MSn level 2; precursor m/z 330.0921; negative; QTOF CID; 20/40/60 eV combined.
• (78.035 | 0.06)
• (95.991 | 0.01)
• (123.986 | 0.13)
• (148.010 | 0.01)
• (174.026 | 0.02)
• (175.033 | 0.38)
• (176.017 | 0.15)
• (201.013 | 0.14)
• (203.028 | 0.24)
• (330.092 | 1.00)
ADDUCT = [M-H]-
FORMULA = C16H17N3O3S
PRECURSOR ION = C16H16N3O3S-
SMILES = O=C(Nc1ccsc1C(=O)NC1CCCOC1)c1ccncc1
